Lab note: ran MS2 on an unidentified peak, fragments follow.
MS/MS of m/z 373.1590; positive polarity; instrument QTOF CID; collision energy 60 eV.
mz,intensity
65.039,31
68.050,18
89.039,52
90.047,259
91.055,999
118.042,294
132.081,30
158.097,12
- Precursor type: [M+H]+
- Composition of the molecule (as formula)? C20H24N2O3S
- Structure, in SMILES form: CS(=O)(=O)Cc1ccc(C(=O)NC2CCN(Cc3ccccc3)C2)cc1
